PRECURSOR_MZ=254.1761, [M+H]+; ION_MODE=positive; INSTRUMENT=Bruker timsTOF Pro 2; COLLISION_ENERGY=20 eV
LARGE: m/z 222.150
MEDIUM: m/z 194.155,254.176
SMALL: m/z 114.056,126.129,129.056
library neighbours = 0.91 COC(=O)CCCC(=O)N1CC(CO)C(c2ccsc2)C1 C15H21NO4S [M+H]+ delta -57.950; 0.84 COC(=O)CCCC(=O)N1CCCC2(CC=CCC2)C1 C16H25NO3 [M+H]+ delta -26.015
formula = C14H23NO3
fragments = 222.150 C13H20NO2+; 194.155 C12H20NO+; 126.129 C8H16N+
neutral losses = CH4O (methanol) to 222.150
smiles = COC(=O)CCCC(=O)N1CCC2(CCCC2)C1
